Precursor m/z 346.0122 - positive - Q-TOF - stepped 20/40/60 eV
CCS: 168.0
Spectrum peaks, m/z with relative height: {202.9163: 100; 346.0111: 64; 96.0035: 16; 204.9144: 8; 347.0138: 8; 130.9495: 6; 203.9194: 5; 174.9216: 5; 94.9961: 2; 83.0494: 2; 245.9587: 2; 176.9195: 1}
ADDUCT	[M+H]+
PRECURSOR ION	C13H17BrNO3S+
FORMULA	C13H16BrNO3S
RDBE	6
SMILES	C1CN(C(=O)c2cc(Br)c(C)s2)C2(CCOC2)CO1
